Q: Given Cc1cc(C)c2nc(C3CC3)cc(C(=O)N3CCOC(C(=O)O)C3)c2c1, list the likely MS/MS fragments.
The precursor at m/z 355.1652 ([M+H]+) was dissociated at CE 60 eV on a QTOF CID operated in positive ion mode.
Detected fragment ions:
s [> 30 %]:
181.089; 182.097; 196.113; 197.121
m [5–30 %]:
156.082; 211.135; 223.124; 226.129
